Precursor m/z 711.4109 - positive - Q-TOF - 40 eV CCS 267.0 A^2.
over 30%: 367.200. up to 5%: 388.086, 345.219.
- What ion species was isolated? [2M+Na]+
- What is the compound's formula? C20H28N2O3
